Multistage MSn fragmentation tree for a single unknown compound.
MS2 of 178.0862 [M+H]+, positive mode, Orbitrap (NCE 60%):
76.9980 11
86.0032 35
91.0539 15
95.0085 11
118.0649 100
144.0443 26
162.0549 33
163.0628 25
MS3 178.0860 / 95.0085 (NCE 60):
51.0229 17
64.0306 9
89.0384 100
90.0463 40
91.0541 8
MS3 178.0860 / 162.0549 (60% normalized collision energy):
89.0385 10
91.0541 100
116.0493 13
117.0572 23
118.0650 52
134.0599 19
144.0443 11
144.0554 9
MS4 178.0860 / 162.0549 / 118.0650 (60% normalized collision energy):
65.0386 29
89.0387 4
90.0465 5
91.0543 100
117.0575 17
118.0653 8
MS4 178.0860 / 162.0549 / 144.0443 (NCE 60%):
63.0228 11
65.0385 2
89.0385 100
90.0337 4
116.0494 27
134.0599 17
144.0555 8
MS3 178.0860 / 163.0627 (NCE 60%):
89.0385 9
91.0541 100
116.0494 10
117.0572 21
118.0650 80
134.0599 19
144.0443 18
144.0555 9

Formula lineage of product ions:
C10H12NO2+, minus CH4 gives C9H8NO2+, minus CO2 gives C8H8N+
C10H12NO2+, minus CH4 gives C9H8NO2+, minus H2O gives C9H6NO+
C10H12NO2+, minus CH3 gives C9H9NO2+
1. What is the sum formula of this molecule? C10H11NO2
2. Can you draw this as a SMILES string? c1c(C(=O)O)ccc2c1CCN2C
3. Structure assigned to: 1-Methylindoline-5-carboxylic acid
